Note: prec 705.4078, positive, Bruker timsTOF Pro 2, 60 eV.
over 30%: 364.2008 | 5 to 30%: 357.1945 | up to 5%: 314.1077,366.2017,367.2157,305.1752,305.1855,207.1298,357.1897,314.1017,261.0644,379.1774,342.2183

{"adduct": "[2M+Na]+", "formula": "C20H27N3O2", "smiles": "CC(NC(=O)CNC(=O)C12CC3CC(CC(C3)C1)C2)c1cccnc1", "name": "2-[(adamantan-1-yl)formamido]-N-[1-(pyridin-3-yl)ethyl]acetamide"}
